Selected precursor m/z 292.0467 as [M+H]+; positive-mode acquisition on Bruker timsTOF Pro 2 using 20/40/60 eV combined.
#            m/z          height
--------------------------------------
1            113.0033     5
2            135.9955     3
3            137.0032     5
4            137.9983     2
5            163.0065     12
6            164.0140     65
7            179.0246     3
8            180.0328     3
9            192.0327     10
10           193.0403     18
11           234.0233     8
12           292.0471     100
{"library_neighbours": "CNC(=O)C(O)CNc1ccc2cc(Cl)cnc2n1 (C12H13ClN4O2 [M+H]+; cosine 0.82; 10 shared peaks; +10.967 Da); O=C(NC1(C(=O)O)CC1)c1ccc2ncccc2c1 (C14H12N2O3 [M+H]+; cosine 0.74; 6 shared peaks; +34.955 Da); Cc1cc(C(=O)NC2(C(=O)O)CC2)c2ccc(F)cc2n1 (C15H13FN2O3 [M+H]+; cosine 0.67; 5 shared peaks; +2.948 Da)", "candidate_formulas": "C11H9ClF3N3O (+2.7 ppm), C9H14ClF3NO2P (-2.9 ppm), C11H6FN5O4 (-3.3 ppm), C8H18ClNO4S2 (+9.8 ppm); 50 CHNOPSFCl formulas within 10 ppm", "formula": "C11H9ClF3N3O", "fragments": "234.0233 C11H6ClFN3+; 192.0327 C9H7ClN3+", "smiles": "OC(CNc1ccc2cc(Cl)cnc2n1)C(F)(F)F"}
